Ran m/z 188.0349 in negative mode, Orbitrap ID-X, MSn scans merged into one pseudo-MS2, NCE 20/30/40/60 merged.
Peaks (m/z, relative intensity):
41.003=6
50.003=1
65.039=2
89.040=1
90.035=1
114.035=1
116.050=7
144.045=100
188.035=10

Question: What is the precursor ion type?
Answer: [M-H]-
Question: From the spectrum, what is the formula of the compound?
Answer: C10H7NO3
Question: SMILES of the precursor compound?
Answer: c1ccc2ccc(C(=O)O)c(O)c2n1
Question: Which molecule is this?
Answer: 8-hydroxyquinoline-7-carboxylic acid
